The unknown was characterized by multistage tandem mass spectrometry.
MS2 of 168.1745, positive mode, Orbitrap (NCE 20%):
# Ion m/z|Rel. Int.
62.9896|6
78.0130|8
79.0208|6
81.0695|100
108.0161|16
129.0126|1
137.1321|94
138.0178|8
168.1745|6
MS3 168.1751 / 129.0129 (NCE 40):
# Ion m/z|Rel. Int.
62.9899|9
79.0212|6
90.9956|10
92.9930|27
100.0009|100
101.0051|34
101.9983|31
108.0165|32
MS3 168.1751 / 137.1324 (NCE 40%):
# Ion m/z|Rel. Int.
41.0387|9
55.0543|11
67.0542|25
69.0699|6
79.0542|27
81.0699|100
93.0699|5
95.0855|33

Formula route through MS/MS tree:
C11H22N+, minus CH5N gives C10H17+
Adduct	[M+H]+
Formula	C11H21N
Np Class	Terpenoids; Monoterpenoids
Smiles	CNC1(C)C2CCC(C2)C1(C)C
Name	N,2,3,3-tetramethylbicyclo[2.2.1]heptan-2-amine
Reported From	Wettsteinia inversa
